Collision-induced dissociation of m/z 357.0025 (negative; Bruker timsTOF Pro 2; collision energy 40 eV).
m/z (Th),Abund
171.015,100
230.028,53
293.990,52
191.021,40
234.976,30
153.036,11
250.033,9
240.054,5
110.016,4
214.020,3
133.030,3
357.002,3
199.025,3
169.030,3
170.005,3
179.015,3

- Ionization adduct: [M-H]-
- Which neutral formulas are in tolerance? C18H12Cl2N2S (-0.1 ppm), C10H8Cl2N8O3 (+0.4 ppm), C13H11FN2O5S2 (+1.2 ppm), C8H3F5N6O5 (+3.5 ppm), C8H13Cl2N6O4P (-4.2 ppm); 163 CHNOPSFCl formulas within 10 ppm
- Anyone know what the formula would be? C13H11FN2O5S2
- Mass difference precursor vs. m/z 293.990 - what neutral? CH2FNO
- Key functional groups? ester, amide, methoxy, sulfonamide, benzene ring, thiophene, aryl fluoride
- Structure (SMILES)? COC(=O)c1ccc(S(=O)(=O)Nc2ccsc2C(N)=O)c(F)c1
